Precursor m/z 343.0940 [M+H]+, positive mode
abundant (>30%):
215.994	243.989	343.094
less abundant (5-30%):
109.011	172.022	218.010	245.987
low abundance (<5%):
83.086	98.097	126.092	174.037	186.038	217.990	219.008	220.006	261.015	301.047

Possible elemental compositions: C18H18N2OS2 (+2.0 ppm), C15H11FN6O3 (-2.8 ppm), C9H16ClFN6O5 (+3.7 ppm); 101 CHNOPSFCl formulas within 10 ppm
Deduce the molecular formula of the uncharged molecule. C18H18N2OS2
Proposed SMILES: CC1CCC(C)N1C(=O)c1ccc(-c2nc3ccccc3s2)s1
MS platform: Bruker timsTOF Pro 2
Which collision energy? stepped 20/40/60 eV
CCS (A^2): 184.1
